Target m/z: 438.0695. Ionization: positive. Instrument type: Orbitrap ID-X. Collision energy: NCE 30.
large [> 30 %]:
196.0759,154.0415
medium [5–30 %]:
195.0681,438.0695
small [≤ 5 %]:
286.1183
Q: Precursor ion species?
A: [M+H]+
Q: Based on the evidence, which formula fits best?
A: C19H20ClN3O3S2
Q: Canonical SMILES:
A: CCc1cc(-c2csc(S(=O)(=O)N3CCN(c4ccc(Cl)cc4)CC3)c2)on1
Q: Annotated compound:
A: 1-(4-CHLOROPHENYL)-4-{[4-(3-ETHYL-1,2-OXAZOL-5-YL)THIOPHEN-2-YL]SULFONYL}PIPERAZINE
